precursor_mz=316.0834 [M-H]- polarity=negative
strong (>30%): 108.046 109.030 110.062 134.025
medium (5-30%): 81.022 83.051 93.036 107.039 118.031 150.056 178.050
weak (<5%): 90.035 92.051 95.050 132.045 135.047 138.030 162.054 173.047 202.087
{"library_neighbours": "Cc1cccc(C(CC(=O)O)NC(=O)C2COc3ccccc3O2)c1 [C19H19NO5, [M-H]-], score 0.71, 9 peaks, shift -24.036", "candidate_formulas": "C9H21ClN3O5P (-0.2 ppm), C9H12F5N5O2 (-1.4 ppm), C16H15NO6 (+2.3 ppm), C13H19NO6S (-8.3 ppm); 53 CHNOPSFCl formulas within 10 ppm", "formula": "C16H15NO6", "groups": "carboxylic acid; amide; benzene ring; furan", "smiles": "N(Cc1cc(C(=O)O)c(C)o1)C(=O)C1COc2ccccc2O1", "instrument": "Bruker timsTOF Pro 2", "collision_energy": "40 eV", "ccs": "167.6"}
